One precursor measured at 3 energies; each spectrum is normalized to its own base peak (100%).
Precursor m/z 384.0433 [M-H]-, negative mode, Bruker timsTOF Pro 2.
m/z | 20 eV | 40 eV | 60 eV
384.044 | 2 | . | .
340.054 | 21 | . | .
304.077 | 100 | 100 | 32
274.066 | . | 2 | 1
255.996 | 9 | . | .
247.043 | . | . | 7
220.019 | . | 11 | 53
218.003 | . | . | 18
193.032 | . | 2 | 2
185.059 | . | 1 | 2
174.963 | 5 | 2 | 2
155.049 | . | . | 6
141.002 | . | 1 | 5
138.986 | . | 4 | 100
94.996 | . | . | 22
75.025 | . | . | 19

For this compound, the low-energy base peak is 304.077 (C14H14N3O3S-) and the high-energy base peak is 138.986 (C6H3O2S-).
{"fragments": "340.054 C14H15ClN3O3S-; 304.077 C14H14N3O3S-; 220.019 C9H6N3O2S-; 218.003 C9H4N3O2S-; 138.986 C6H3O2S-; 75.025 C6H3-", "formula": "C15H16ClN3O5S", "smiles": "c1(C(=O)O)ccc(S(=O)(=O)Nc2ccn(C3CCOCC3)n2)cc1Cl"}
